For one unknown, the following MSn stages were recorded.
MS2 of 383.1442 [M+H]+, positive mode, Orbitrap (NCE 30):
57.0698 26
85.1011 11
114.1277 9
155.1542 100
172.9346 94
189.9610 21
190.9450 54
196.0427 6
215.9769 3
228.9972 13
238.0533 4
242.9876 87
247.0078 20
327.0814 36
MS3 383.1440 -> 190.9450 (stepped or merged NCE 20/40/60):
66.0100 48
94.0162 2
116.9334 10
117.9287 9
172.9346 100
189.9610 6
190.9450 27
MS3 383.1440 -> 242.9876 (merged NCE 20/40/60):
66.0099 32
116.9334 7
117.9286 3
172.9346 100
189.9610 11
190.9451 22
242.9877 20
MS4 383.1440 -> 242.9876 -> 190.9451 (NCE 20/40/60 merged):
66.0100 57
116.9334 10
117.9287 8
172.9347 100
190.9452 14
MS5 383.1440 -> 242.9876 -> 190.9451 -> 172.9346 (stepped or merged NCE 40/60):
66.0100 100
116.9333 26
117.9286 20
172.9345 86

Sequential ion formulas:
C17H28BrN4O+ -(C10H20)-> C7H8BrN4O+
Formula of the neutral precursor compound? C17H27BrN4O. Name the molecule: 4-bromo-1-tert-butyl-N-(2-cyanoethyl)-N-(2-ethylbutyl)-1H-pyrazole-3-carboxamide. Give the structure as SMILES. CC(C)(C)n1cc(Br)c(C(=O)N(CCC#N)CC(CC)CC)n1.
